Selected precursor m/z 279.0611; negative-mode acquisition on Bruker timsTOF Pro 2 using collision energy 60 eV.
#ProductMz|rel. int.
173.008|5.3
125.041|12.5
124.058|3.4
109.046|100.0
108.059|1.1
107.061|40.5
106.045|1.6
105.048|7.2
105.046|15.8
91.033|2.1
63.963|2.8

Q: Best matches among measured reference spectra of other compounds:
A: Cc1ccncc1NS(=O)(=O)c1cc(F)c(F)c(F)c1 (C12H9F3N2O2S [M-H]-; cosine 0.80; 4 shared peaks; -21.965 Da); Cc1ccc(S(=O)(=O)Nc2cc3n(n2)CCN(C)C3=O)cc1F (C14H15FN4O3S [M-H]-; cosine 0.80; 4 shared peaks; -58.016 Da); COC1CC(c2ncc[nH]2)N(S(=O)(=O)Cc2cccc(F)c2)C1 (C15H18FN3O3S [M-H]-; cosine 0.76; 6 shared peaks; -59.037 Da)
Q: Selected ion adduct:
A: [M-H]-
Q: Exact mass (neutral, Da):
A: 280.0682
Q: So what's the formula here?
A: C13H13FN2O2S
Q: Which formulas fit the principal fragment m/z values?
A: 109.046 C7H6F-; 107.061 C6H7N2-; 105.046 C6H5N2-
Q: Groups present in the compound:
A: sulfonamide; benzene ring; pyridine; aryl fluoride
Q: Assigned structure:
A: Cc1cc(S(=O)(=O)Nc2ncccc2C)ccc1F
